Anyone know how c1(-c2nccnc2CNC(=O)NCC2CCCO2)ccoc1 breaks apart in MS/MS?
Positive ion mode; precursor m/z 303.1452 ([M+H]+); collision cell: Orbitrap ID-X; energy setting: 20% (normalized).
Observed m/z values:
85.064/0.03|102.091/0.51|159.055/0.29|176.082/1.00|202.061/0.46|303.144/0.04
